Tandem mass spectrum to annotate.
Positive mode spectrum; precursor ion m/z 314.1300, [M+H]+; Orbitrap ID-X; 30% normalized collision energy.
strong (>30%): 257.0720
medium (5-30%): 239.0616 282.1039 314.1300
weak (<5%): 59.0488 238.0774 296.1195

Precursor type [M+H]+; M(neutral) = 314.1300 - 1.0073 = 313.1227 Da.
formula_candidates=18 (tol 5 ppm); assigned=C17H16FN3O2; error=+0.2 ppm; rdbe=11
Diagnostic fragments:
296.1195 C17H15FN3O+, loss of water (H2O)
282.1039 C16H13FN3O+, loss of methanol (CH4O)
239.0616 C14H8FN2O+, loss of C3H9NO
238.0774 C14H9FN3+, loss of C3H8O2
The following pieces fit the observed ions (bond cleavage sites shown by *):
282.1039 *CCNC(=O)c1nc2ccccn2c1-c1ccc(F)cc1
239.0616 *C(=O)c1nc2ccccn2c1-c1ccc(F)cc1
Confirmed: COCCNC(=O)c1nc2ccccn2c1-c1ccc(F)cc1 (C17H16FN3O2).
